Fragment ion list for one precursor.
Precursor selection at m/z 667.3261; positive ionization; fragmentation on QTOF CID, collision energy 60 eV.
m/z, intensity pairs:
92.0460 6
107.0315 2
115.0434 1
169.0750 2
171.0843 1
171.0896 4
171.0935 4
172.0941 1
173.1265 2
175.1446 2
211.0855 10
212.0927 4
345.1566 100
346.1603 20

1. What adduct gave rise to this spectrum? [2M+Na]+
2. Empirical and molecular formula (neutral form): C20H22N2O2
3. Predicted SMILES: O=C(COc1ccc2c(c1)CCC2)N1CCCC1c1ccccn1
4. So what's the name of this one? 2-(2,3-dihydro-1H-inden-5-yloxy)-1-[2-(pyridin-2-yl)pyrrolidin-1-yl]ethan-1-one
